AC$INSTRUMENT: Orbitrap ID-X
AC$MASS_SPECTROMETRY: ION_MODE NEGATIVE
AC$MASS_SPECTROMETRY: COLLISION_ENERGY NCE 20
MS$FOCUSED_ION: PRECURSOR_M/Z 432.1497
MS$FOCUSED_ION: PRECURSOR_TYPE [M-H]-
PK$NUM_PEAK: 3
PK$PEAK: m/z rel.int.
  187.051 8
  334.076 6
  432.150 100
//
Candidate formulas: C23H23N5O2S (-0.6 ppm), C14H32ClN5O4S2 (-3.3 ppm), C12H25F2N7O6S (+3.4 ppm), C13H24N9O6P (-4.0 ppm), C20H25Cl2N7 (+4.9 ppm); 87 CHNOPSFCl formulas within 5 ppm. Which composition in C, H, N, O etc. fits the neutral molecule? C23H23N5O2S. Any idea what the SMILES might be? c1(-c2cccs2)cc(NC(=O)CC(C)(C)C)n(-c2nc(=O)cc(-c3ccccc3)[nH]2)n1.
